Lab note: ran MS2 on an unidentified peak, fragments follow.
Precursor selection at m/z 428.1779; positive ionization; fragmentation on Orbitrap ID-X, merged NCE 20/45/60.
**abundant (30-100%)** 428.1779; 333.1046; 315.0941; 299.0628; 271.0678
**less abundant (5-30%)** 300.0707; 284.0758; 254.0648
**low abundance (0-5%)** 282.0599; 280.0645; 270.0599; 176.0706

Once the [M+H]+ adduct is accounted for, M = 428.1779 - 1.0073 = 427.1706 Da.
73 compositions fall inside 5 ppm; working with C23H23F2N3O3 (-0.3 ppm; RDBE 13).
Interpretation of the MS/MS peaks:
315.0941 C17H13F2N2O2+, loss of C6H11NO
300.0707 C16H10F2N2O2+, loss of C7H14NO
299.0628 C16H9F2N2O2+, loss of C7H15NO
284.0758 C16H10F2N2O+, loss of C7H14NO2
271.0678 C15H9F2N2O+, loss of C8H15NO2
Confirmed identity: N-(3,4-DIFLUOROPHENYL)-6,7-DIMETHOXY-2-(PIPERIDINE-1-CARBONYL)QUINOLIN-4-AMINE, C23H23F2N3O3, COc1cc2nc(C(=O)N3CCCCC3)cc(Nc3ccc(F)c(F)c3)c2cc1OC
